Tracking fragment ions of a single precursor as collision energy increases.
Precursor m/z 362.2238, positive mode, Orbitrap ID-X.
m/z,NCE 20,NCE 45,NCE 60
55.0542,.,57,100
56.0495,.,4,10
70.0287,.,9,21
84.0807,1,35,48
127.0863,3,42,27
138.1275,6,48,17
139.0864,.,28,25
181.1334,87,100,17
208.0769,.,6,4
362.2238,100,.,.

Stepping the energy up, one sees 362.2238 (C20H29FN3O2+) lose its lead to 55.0542 (C4H7+).
{"adduct": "[M+H]+", "fragments": "181.1334 C10H17N2O+, 139.0864 C7H11N2O+, 138.1275 C9H16N+, 127.0863 C6H11N2O+, 84.0807 C5H10N+, 70.0287 C3H4NO+, 55.0542 C4H7+", "formula": "C20H28FN3O2", "smiles": "C1CC(NC(=O)N2CCOC(c3cccc(F)c3)C2)CCN1CC1CC1"}
